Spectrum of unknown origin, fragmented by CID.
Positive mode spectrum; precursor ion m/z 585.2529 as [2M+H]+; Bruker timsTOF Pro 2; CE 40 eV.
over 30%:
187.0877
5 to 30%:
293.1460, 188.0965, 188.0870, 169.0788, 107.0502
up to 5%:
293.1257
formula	C18H16N2O2
name	N-[(4-hydroxyphenyl)methyl]-N-methylisoquinoline-1-carboxamide
smiles	CN(Cc1ccc(O)cc1)C(=O)c1nccc2ccccc12
